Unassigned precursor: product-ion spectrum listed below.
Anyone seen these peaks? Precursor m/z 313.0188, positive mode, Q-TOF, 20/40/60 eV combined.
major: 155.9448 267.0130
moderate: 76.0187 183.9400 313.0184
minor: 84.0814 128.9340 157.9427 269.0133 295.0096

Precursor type [M+H]+; M(neutral) = 313.0188 - 1.0073 = 312.0115 Da.
The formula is C12H13BrN2O3 (+1.8 ppm, RDBE 7).
Proposed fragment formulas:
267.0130 C11H12BrN2O+, loss of formic acid (or H2O + CO) (CH2O2)
183.9400 C6H3BrNO+, loss of C6H11NO2
155.9448 C5H3BrN+, loss of C7H11NO3
84.0814 C5H10N+, loss of C7H4BrNO3; tetrahydropyridinium (piperidine type)
76.0187 C5H2N+, loss of C7H12BrNO3
Proposed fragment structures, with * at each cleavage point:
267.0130 *C1CCCCN1C(=O)c1ccc(Br)cn1
183.9400 *C(=O)c1ccc(Br)cn1
155.9448 *c1ccc(Br)cn1
84.0814 *C1CCCCN1*
Match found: C12H13BrN2O3 / C1CCCN(C(=O)c2ccc(Br)cn2)C1C(=O)O
